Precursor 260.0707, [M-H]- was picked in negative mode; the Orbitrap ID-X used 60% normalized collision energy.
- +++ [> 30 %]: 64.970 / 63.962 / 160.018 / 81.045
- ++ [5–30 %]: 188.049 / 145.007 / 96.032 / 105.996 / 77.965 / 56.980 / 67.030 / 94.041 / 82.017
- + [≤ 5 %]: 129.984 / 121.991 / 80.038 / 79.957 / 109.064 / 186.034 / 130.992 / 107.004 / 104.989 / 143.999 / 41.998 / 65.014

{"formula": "C9H15N3O4S", "groups": "carboxylic acid; sulfonamide; imidazole", "smiles": "CCN(CCC(=O)O)S(=O)(=O)c1cn(C)cn1"}
